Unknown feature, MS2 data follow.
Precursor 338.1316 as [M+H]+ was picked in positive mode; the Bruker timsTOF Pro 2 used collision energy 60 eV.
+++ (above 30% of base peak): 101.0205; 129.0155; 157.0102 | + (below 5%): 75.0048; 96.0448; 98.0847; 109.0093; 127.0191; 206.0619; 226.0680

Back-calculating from [M+H]+, 338.1316 - 1.0073 yields a neutral mass of 337.1243 Da.
formula_candidates=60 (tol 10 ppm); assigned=C16H17F2N3O3; error=+1.6 ppm; rdbe=9
Main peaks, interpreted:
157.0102 C7H3F2O2+, loss of C9H15N3O
129.0155 C6H3F2O+, loss of C10H15N3O2
101.0205 C5H3F2+, loss of C11H15N3O3
Annotation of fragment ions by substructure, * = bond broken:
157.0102 *C(=O)c1c(F)ccc(O)c1F
129.0155 *c1c(F)ccc(O)c1F
What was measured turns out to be Oc1ccc(F)c(C(=O)N2CCN(Cc3cc(C)no3)CC2)c1F, i.e. C16H17F2N3O3.
